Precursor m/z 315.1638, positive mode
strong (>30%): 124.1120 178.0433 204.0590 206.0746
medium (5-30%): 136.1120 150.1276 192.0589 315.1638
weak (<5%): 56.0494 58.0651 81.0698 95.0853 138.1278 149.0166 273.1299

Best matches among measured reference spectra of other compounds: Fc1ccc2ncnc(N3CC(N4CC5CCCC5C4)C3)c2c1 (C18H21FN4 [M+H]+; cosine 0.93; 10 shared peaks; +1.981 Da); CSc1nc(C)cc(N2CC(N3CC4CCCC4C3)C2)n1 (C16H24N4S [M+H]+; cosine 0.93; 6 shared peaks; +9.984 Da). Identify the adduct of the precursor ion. [M+H]+. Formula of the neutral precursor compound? C17H22N4S. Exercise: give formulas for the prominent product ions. 206.0746 C10H12N3S+; 178.0433 C8H8N3S+; 124.1120 C8H14N+. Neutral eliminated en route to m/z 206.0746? C7H11N. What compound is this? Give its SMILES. Cc1csc2c(N3CC(N4CC5CCCC5C4)C3)ncnc12. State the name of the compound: 1-{7-methylthieno[3,2-d]pyrimidin-4-yl}-3-{octahydrocyclopenta[c]pyrrol-2-yl}azetidine. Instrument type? Orbitrap ID-X. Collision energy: NCE 45%.
